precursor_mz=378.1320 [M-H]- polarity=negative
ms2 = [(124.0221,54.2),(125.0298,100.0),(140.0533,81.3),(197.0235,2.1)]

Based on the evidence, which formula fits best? C18H25N3O2S2
Structure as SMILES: CN1CCCc2ccc(S(=O)(=O)NCc3nc(C(C)(C)C)cs3)cc21
MS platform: Bruker timsTOF Pro 2
CE: 60 eV
CCS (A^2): 199.2
